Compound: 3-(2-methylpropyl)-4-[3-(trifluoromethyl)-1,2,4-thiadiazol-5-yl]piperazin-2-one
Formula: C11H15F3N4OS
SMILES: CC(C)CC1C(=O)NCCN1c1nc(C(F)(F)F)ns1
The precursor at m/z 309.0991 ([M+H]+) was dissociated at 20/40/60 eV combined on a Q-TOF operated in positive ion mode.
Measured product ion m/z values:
196.016	100	C5H5F3N3S+
281.105	94	C10H16F3N4S+
176.009	22	C5H4F2N3S+
107.972	21
309.100	11	C11H16F3N4OS+
264.079	6	C10H13F3N3S+
148.999	4
126.014	3
112.113	3	C7H14N+
86.006	3
